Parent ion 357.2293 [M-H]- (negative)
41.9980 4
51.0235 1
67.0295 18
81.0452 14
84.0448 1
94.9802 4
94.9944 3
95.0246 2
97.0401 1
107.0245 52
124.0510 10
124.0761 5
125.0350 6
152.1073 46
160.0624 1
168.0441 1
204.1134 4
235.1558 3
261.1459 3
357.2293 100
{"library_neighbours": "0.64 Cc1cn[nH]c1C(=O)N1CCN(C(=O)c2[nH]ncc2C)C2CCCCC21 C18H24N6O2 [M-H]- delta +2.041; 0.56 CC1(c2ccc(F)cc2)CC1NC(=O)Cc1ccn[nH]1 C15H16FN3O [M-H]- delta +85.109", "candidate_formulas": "C20H38OS2 (+0.5 ppm), C20H30N4O2 (-0.8 ppm), C15H31ClN8 (+1.6 ppm), C12H32ClFN8O (-1.6 ppm), C15H33F3N4S (-3.4 ppm); 13 CHNOPSFCl formulas within 5 ppm", "formula": "C20H30N4O2", "precursor_ion": "C20H29N4O2-", "fragments": "152.1073 C9H14NO-; 124.0510 C5H6N3O-; 107.0245 C5H3N2O-; 81.0452 C4H5N2-; 67.0295 C3H3N2-", "smiles": "CN(C(=O)C1CC2(CCC2)C1)C1CCCN(C(=O)Cc2ccn[nH]2)CC1", "instrument": "Orbitrap ID-X", "collision_energy": "NCE 20/45/60 merged"}
